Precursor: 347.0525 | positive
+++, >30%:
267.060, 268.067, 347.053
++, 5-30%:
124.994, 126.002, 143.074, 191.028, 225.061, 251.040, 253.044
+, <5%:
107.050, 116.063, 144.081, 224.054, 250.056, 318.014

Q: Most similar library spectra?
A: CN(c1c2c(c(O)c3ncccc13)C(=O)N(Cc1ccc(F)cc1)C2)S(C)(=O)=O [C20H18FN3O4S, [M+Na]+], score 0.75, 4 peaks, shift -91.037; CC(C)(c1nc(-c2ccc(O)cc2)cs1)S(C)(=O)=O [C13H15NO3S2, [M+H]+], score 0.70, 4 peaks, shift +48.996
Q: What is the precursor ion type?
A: [M+H]+
Q: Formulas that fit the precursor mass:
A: C16H14N2O3S2 (+1.8 ppm), C13H19Cl2F2O2P (-4.5 ppm), C9H16Cl2F4N2O3 (-6.3 ppm); 132 CHNOPSFCl formulas within 10 ppm
Q: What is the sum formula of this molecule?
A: C16H14N2O3S2
Q: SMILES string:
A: CC(=Cc1ccc(S(C)(=O)=O)cc1)c1nc2sccc2c(=O)[nH]1
Q: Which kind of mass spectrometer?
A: Bruker timsTOF Pro 2
Q: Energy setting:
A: 40 eV
Q: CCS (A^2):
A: 190.4
